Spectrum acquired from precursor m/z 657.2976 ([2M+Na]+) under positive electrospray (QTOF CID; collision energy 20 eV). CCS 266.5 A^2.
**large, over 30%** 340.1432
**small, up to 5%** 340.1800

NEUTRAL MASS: 317.1540
FORMULA: C17H20FN3O2
